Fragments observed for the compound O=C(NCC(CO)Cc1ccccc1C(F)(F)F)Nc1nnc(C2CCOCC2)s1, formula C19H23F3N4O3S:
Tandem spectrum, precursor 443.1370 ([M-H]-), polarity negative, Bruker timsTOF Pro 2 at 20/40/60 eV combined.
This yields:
72.9871(7)
184.0552(100)
443.1400(10)
